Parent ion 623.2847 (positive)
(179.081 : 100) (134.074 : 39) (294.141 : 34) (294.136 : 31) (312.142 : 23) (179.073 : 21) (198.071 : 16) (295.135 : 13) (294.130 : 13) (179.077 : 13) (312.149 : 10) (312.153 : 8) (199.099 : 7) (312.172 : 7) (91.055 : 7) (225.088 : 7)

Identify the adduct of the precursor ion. [2M+H]+. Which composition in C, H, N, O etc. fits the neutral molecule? C16H17N5O2. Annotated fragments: 294.136 C16H16N5O+, 179.081 C9H11N2O2+. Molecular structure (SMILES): CCc1n[nH]c(=O)c(C(=O)Nc2ccc3[nH]ncc3c2)c1CC. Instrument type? Bruker timsTOF Pro 2. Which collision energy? 60 eV. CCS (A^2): 256.0.
